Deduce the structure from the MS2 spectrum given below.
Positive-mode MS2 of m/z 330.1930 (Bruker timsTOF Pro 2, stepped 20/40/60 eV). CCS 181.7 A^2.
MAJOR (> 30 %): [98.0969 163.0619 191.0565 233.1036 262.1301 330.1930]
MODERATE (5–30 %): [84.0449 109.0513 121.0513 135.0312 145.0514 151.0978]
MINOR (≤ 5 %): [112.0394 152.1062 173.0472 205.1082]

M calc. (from [M+H]+): 330.1930 - 1.0073 = 329.1857 Da
We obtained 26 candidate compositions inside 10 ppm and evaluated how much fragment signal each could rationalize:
C17H23N5O2 +1.7 ppm, 100%
C15H28N3O3P -3.4 ppm, 100%
C16H28ClN3O2 -3.9 ppm, 100%
C12H24ClN9 +4.3 ppm, 96%
C16H27NO6 +5.7 ppm, 98%
Tied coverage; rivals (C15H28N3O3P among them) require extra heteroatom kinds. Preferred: C17H23N5O2, +1.7 ppm, RDBE 9.
Interpreting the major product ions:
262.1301 C12H16N5O2+, loss of C5H8
233.1036 C11H13N4O2+, loss of C6H11N
191.0565 C8H7N4O2+, loss of C9H17N
163.0619 C7H7N4O+, loss of C10H17NO
145.0514 C7H5N4+, loss of C10H19NO2
109.0513 C4H5N4+, loss of C13H19NO2
98.0969 C6H12N+, loss of C11H12N4O2
Substructure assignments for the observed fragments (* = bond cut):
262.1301 *N1CC(C(=O)Nc2nn(C(C)C)cc2C#N)CC1=O
109.0513 *Nc1nn(*)cc1C#N
98.0969 *CN(*)C1CCCC1
Our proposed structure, CC(C)n1cc(C#N)c(NC(=O)C2CC(=O)N(C3CCCC3)C2)n1, matches the formula C17H23N5O2.
